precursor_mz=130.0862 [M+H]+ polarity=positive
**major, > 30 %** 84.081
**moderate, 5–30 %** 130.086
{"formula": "C6H11NO2", "np_class": "Amino acids and Peptides > Small peptides", "groups": "carboxylic acid; primary amine", "smiles": "O=C(O)C1(N)CCCC1", "name": "cycloleucine", "instrument": "Orbitrap ID-X", "collision_energy": "NCE 20%"}
